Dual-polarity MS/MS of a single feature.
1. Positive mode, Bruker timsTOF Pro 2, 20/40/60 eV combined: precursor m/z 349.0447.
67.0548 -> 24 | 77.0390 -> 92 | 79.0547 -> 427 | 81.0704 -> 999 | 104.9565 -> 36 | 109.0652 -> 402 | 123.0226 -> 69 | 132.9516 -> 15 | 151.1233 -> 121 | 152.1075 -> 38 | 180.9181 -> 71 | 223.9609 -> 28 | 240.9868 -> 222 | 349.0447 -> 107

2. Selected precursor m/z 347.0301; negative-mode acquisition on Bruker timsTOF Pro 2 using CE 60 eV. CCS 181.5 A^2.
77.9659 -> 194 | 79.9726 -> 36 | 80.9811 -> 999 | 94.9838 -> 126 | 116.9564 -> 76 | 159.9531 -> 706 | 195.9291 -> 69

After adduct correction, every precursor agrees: 348.0374 from 349.0447 as [M+H]+, 348.0374 from 347.0301 as [M-H]-.
{"formula": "C13H17ClN2O3S2", "fragments": "from the [M+H]+ precursor, 240.9868 C6H10ClN2O2S2+, 151.1233 C9H15N2+, 109.0652 C7H9O+, 81.0704 C6H9+, 79.0547 C6H7+", "smiles": "O=C(NCCNS(=O)(=O)c1ccc(Cl)s1)C1CC1C1CC1", "name": "N-[2-(5-chlorothiophene-2-sulfonamido)ethyl]-[1,1'-bi(cyclopropane)]-2-carboxamide"}
